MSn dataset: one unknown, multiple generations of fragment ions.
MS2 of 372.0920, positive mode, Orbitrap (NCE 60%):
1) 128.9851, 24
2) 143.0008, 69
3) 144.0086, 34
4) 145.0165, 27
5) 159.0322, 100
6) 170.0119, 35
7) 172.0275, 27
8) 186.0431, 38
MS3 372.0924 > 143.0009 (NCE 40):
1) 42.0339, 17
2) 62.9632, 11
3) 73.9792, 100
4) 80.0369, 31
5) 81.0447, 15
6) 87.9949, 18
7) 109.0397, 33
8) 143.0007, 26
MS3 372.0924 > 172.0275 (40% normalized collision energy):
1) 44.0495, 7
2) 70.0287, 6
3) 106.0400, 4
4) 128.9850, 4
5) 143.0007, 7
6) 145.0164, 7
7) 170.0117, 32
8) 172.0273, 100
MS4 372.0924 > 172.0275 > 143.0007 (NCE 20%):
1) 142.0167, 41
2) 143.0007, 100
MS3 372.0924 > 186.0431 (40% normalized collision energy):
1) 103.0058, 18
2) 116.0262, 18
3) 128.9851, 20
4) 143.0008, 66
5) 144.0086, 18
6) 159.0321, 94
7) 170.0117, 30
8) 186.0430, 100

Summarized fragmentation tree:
C16H17ClF2N3O3+ -(C11H13F2NO2)-> C5H4ClN2O+
C16H17ClF2N3O3+ -(C10H10F2O2)-> C6H7ClN3O+ -(CH3N)-> C5H4ClN2O+
C16H17ClF2N3O3+ -(C9H8F2O2)-> C7H9ClN3O+
Q: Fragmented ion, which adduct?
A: [M+H]+
Q: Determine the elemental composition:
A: C16H16ClF2N3O3
Q: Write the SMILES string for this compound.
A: COc1ncc(Cl)c(N2CCOC(c3ccc(OC(F)F)cc3)C2)n1
